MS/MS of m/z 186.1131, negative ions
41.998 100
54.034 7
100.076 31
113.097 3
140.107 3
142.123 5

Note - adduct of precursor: [M-H]-. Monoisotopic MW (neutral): 187.1208. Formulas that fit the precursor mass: C9H17NO3 (-2.5 ppm). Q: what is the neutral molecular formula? C9H17NO3. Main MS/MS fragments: 142.123 C8H16NO-; 140.107 C8H14NO-; 100.076 C5H10NO-; 54.034 C3H4N-; 41.998 CNO-. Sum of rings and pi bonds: 2. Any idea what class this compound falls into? Amino acids, peptides, and analogues. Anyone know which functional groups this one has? carboxylic acid; amide. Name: Pivagabine. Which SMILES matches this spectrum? CC(C)(C)C(=O)NCCCC(=O)O. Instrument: Orbitrap ID-X. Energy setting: NCE 60.
